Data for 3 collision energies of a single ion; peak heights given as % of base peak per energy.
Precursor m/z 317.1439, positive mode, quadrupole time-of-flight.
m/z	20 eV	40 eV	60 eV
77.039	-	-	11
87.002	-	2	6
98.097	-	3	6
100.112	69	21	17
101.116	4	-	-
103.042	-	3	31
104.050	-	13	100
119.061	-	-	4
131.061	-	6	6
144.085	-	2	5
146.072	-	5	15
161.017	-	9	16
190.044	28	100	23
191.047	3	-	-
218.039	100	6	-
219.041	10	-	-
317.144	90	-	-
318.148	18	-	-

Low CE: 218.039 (C10H8N3OS+) most intense. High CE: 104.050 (C7H6N+) most intense.
{"adduct": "[M+H]+", "fragments": "218.039 C10H8N3OS+; 190.044 C9H8N3S+; 161.017 C8H5N2S+; 146.072 C8H8N3+; 104.050 C7H6N+; 100.112 C6H14N+; 77.039 C6H5+", "formula": "C16H20N4OS", "smiles": "CC1CCCN(C(=O)CSc2nnc(-c3ccccc3)[nH]2)C1"}
